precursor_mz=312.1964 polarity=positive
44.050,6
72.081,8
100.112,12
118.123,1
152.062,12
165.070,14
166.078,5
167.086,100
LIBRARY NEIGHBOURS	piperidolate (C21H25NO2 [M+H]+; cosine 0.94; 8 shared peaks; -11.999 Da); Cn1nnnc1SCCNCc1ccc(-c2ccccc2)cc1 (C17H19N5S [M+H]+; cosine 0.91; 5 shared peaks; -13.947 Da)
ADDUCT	[M+H]+
NEUTRAL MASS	311.1885
FORMULA	C20H25NO2
FRAGMENTS	167.086 C13H11+; 165.070 C13H9+; 100.112 C6H14N+; 72.081 C4H10N+; 44.050 C2H6N+
GROUPS	ester; tertiary amine; benzene ring
SMILES	CCN(CC)CCOC(=O)C(c1ccccc1)c1ccccc1
NAME	adiphenine
INSTRUMENT	Orbitrap ID-X
COLLISION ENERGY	60% (normalized)
